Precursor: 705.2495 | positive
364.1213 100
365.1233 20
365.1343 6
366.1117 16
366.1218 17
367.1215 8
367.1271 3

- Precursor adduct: [2M+Na]+
- Neutral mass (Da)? 341.1306
- What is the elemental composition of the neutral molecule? C16H21ClFN3O2
- Double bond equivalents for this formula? 7
- Instrument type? Bruker timsTOF Pro 2
- Energy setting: 20 eV
- Collision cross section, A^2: 257.4
